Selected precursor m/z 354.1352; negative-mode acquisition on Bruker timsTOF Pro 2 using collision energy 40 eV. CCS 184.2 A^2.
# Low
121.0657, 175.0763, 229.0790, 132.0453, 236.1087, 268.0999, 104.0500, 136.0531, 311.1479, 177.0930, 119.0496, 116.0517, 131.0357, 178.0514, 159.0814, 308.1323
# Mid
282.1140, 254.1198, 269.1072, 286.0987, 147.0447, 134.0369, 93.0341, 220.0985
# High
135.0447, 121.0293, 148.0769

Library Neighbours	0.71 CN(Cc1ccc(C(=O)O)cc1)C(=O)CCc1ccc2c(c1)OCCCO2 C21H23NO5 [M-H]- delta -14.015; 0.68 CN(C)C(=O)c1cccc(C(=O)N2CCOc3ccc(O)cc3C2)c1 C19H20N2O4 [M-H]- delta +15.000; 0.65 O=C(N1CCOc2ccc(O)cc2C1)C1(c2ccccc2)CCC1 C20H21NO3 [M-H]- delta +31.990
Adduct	[M-H]-
Neutral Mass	355.1420
Candidate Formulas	C20H21NO5 (+1.4 ppm), C10H22FN7O4S (-3.7 ppm), C16H22F5NS (+8.9 ppm); 63 CHNOPSFCl formulas within 10 ppm
Formula	C20H21NO5
Fragments	282.1140 C17H16NO3-; 254.1198 C16H16NO2-; 148.0769 C9H10NO-; 135.0447 C8H7O2-; 121.0293 C7H5O2-
Name	3-{[3-(3,4-dihydro-2H-1,5-benzodioxepin-7-yl)propanamido]methyl}benzoic acid
Smiles	O=C(CCc1ccc2c(c1)OCCCO2)NCc1cccc(C(=O)O)c1
